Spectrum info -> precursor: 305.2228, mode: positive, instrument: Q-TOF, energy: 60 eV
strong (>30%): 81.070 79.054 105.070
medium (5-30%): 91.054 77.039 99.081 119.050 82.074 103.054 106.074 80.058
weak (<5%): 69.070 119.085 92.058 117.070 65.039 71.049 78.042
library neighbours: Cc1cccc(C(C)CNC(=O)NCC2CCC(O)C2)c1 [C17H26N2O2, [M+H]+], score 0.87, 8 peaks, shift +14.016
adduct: [M+H]+
candidate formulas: C18H28N2O2 (+1.5 ppm), C15H29FN2O3 (-2.3 ppm), C16H33O3P (-4.0 ppm); 9 CHNOPSFCl formulas within 10 ppm
formula: C18H28N2O2
smiles: Cc1ccccc1C(C)(C)CNC(=O)NC1CCCOCC1
